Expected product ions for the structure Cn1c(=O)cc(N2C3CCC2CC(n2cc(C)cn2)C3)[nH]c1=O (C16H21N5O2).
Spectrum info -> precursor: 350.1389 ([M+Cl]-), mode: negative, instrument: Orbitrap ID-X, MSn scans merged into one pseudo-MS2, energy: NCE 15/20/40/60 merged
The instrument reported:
41.998 4 CNO-
54.035 3
64.007 3 C3N2-
79.030 4 C4H3N2-
81.046 29 C4H5N2-
83.025 3 C3H3N2O-
97.041 4 C4H5N2O-
140.046 39 C5H6N3O2-
232.109 3 C12H14N3O2-
314.162 100 C16H20N5O2-
